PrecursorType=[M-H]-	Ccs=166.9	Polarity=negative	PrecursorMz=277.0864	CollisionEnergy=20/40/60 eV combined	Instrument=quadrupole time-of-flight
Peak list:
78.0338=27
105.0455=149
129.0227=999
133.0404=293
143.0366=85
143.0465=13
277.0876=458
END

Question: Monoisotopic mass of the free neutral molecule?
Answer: 278.0934
Question: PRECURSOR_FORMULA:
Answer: C13H14ClN4O-
Question: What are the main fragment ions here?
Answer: 133.0404 C7H5N2O-, 129.0227 C5H6ClN2-, 105.0455 C6H5N2-
Question: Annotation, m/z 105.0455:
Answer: C6H5N2-
Question: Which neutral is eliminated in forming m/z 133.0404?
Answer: C6H9ClN2
Question: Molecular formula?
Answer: C13H15ClN4O
Question: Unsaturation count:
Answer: 8
Question: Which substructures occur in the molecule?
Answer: amide, pyridine, pyrazole, aryl chloride
Question: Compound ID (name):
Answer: 2-(4-chloro-3,5-dimethyl-1H-pyrazol-1-yl)-N-[(pyridin-4-yl)methyl]acetamide
Question: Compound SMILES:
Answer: C(NC(=O)Cn1nc(C)c(Cl)c1C)c1ccncc1
